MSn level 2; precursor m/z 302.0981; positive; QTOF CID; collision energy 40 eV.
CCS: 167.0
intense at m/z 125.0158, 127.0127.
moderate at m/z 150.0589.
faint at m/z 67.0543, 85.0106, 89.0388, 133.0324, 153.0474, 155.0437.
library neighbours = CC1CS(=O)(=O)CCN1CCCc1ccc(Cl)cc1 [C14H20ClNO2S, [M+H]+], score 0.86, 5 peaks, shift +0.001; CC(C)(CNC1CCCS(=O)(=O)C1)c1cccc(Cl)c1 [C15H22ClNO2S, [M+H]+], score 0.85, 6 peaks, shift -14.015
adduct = [M+H]+
formula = C14H20ClNO2S
fragments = 150.0589 C5H12NO2S+; 133.0324 C5H9O2S+; 125.0158 C7H6Cl+
smiles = S1(=O)(=O)CCCC1CNC(C)Cc1ccc(Cl)cc1
